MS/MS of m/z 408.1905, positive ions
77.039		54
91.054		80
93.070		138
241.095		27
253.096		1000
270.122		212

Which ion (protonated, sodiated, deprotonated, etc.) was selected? [M+H]+
Formula: C21H24F3N3O2
Ion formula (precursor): C21H25F3N3O2+
Peak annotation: 270.122 C13H15F3N3+, 253.096 C13H12F3N2+, 93.070 C7H9+, 91.054 C7H7+, 77.039 C6H5+
Identify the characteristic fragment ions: 91.054 = benzyl/tropylium, 77.039 = phenyl
2D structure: Cc1cc(C)n(-c2ccc(CNC(=O)C3CC34CCOCC4)c(C(F)(F)F)c2)n1
Instrument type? Bruker timsTOF Pro 2
Energy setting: 40 eV
Collision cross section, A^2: 184.7
